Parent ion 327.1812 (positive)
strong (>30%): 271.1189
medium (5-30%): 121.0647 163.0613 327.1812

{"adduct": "[M+H]+", "candidate_formulas": "C15H26ClF3N2 (+0.8 ppm), C18H22N4O2 (-1.1 ppm), C11H22N10S (-3.2 ppm), C12H28Cl2N6 (-4.1 ppm); 17 CHNOPSFCl formulas within 5 ppm", "formula": "C18H22N4O2", "smiles": "COc1cccc(Cn2nc(C)c3cnn(C(C)(C)C)c3c2=O)c1", "instrument": "Orbitrap ID-X", "collision_energy": "NCE 20"}
